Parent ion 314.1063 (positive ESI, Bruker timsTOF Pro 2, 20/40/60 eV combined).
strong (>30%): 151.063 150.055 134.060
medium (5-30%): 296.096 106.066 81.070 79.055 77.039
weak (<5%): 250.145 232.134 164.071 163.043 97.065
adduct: [M+H]+
formula: C14H19NO5S
name: 4-[N-methyl(oxan-2-yl)methanesulfonamido]benzoic acid
smiles: CN(c1ccc(C(=O)O)cc1)S(=O)(=O)CC1CCCCO1
